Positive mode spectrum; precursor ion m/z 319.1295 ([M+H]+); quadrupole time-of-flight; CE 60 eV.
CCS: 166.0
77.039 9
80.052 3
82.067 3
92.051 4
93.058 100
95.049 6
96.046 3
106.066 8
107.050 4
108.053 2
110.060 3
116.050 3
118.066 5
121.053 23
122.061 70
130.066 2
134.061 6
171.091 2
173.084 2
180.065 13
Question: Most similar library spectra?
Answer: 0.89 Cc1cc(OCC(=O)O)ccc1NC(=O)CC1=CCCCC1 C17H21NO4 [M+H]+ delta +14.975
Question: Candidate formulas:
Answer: C22H16F2 (+0.7 ppm), C16H18N2O5 (+2.0 ppm), C14H15FN6O2 (-5.7 ppm), C16H27ClS2 (-6.4 ppm), C7H17F3N8OS (+7.6 ppm); 56 CHNOPSFCl formulas within 10 ppm
Question: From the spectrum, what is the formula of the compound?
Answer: C16H18N2O5
Question: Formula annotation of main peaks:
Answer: 180.065 C9H10NO3+; 122.061 C7H8NO+; 121.053 C7H7NO+; 93.058 C6H7N+; 77.039 C6H5+
Question: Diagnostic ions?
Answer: 77.039 = phenyl
Question: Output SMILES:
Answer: o1nc(C)c(CC(=O)Nc2ccc(OCC(=O)O)cc2C)c1C
Question: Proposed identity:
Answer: 2-{4-[2-(3,5-dimethyl-1,2-oxazol-4-yl)acetamido]-3-methylphenoxy}acetic acid
